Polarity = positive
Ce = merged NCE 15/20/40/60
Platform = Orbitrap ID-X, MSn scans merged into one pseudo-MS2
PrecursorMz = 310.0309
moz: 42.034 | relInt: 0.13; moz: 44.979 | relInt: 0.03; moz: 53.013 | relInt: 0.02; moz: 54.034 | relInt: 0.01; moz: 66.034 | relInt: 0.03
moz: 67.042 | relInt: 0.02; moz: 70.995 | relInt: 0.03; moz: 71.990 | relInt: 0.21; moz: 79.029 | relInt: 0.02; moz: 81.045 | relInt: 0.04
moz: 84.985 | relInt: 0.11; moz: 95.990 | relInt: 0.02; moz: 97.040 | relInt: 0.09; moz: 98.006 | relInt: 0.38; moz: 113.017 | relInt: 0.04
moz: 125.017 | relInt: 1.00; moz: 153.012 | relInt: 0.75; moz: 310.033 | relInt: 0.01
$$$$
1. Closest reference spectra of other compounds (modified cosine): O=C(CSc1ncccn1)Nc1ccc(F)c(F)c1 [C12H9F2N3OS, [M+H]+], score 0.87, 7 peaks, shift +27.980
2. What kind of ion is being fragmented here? [M+H]+
3. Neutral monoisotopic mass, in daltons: 309.0242
4. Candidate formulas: C13H4FN7S (+1.1 ppm), C12H11N3O3S2 (-1.8 ppm), C7H11F4N3O2S2 (+2.4 ppm), C10H11ClF2N3O2P (-3.0 ppm); 39 CHNOPSFCl formulas within 5 ppm
5. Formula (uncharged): C12H11N3O3S2
6. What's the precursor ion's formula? C12H12N3O3S2+
7. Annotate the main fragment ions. 153.012 C6H5N2OS+; 125.017 C5H5N2S+; 98.006 C4H4NS+
8. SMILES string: O=C(CSc1ncccn1)Nc1ccsc1C(=O)OC
